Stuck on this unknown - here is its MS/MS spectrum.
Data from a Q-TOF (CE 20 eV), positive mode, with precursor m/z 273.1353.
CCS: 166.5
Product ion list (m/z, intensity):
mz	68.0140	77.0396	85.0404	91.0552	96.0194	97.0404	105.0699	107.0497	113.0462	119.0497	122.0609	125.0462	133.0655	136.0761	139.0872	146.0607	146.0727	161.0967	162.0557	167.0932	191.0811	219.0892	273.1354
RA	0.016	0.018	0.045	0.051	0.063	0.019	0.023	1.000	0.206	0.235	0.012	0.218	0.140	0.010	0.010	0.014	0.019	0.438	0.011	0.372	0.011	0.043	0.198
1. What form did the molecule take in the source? [M+H]+
2. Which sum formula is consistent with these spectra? C14H16N4O2
3. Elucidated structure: O=C(NCc1ccccc1OCC1CC1)c1c[nH]nn1
